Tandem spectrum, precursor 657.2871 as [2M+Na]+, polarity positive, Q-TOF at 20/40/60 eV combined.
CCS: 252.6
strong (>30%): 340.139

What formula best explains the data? C15H19N5O3
Main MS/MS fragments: 340.139 C15H19N5NaO3+
